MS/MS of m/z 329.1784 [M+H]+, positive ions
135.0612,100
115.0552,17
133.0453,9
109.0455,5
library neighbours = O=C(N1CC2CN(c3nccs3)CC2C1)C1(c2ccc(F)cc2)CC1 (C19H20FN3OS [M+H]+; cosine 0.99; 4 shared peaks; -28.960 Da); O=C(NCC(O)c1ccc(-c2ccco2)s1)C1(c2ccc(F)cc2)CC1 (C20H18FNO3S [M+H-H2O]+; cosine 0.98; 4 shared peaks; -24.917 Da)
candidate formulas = C12H23F3N4O3 (-3.4 ppm), C18H21FN4O (+3.6 ppm), C13H28O9 (-6.7 ppm), C11H18F2N10 (+8.3 ppm), C15H27F3O2S (+8.3 ppm); 37 CHNOPSFCl formulas within 10 ppm
formula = C18H21FN4O
precursor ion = C18H22FN4O+
groups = amide, benzene ring, piperidine, aryl fluoride
smiles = O=C(N1CCCC(Cn2cncn2)C1)C1(c2ccc(F)cc2)CC1
instrument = Bruker timsTOF Pro 2
collision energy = 40 eV
